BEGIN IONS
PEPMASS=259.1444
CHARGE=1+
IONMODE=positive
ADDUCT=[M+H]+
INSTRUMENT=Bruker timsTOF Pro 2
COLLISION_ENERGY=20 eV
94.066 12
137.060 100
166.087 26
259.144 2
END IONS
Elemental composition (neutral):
C15H18N2O2
Groups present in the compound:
phenol; methoxy; tertiary amine; benzene ring; pyridine
Deduced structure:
COc1ccc(CN(C)Cc2cccnc2)cc1O
